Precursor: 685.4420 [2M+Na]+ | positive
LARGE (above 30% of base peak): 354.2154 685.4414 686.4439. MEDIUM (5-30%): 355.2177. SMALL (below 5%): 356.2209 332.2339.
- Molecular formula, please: C19H29N3O2
- Formula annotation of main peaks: 354.2154 C19H29N3NaO2+
- Which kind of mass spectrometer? Bruker timsTOF Pro 2
- CE: 20 eV
- CCS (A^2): 273.1
